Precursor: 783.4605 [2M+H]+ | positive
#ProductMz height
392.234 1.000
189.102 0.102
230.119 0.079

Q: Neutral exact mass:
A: 391.2260
Q: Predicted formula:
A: C24H29N3O2
Q: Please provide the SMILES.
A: CCCn1c(C)c(C(=O)N2CCC(c3ccncc3)CC2)c2cc(OC)ccc21
Q: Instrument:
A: Bruker timsTOF Pro 2
Q: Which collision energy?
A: 40 eV
Q: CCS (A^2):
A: 285.7
